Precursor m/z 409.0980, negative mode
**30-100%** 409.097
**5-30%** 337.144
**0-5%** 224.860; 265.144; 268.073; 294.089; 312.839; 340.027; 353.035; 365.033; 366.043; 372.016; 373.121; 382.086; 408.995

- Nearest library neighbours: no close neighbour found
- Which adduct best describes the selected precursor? [M-H]-
- Formulas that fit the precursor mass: C12H20ClFN8O3S (+0.3 ppm), C16H27Cl2F3O2S (-2.0 ppm), C15H13F3N8O3 (-2.4 ppm), C22H20Cl2N4 (-3.0 ppm), C15H19ClN8O2S (+3.1 ppm); 109 CHNOPSFCl formulas within 5 ppm
- Formula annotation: C22H20Cl2N4
- Major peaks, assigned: 340.027 C17H10Cl2N4-; 337.144 C22H17N4-
- Compound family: Imidazoquinolines
- Structure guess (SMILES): n1c(Nc2ccc(Cl)c(Cl)c2)c2[nH]c(C3CCCCC3)nc2c2ccccc12
- Which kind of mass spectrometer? Orbitrap ID-X
- CE: stepped or merged NCE 20/60
